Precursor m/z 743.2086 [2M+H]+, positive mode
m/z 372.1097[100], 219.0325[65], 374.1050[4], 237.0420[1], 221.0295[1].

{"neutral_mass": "371.1012", "formula": "C17H17ClF3N3O", "instrument": "Bruker timsTOF Pro 2", "collision_energy": "20/40/60 eV combined", "ccs": "242.9"}
